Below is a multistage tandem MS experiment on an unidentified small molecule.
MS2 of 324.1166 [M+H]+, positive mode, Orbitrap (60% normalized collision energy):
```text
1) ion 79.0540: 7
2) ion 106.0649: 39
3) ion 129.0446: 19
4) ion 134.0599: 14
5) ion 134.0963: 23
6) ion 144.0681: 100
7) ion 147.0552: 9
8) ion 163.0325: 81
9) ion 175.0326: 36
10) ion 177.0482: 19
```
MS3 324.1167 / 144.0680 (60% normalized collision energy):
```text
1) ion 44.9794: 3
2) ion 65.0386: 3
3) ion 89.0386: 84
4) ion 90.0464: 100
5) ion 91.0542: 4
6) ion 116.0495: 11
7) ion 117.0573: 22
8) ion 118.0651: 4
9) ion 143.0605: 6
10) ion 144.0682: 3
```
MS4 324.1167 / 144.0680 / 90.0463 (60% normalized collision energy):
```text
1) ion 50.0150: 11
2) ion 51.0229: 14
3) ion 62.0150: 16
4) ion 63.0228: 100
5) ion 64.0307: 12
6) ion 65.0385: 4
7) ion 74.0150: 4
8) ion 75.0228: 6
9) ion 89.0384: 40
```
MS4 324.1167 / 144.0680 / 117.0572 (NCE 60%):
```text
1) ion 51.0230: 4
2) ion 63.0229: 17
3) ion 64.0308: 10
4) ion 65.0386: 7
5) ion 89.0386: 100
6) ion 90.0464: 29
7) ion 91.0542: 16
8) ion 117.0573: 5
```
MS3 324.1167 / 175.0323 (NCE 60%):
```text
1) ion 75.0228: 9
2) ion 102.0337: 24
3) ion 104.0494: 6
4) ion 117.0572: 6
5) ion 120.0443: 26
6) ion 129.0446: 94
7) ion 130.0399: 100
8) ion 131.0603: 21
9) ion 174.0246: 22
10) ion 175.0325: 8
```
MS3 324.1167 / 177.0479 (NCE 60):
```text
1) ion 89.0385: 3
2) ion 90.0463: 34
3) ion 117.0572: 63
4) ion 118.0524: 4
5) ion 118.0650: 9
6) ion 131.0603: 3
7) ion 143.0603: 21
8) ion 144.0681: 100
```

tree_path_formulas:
C18H18N3OS+, minus C9H11NO gives C9H7N2S+
C18H18N3OS+, minus C9H9NO gives C9H9N2S+
Question: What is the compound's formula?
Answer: C18H17N3OS
Question: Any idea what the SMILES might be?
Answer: CCc1ccc(NC(=O)CSc2ncnc3ccccc23)cc1
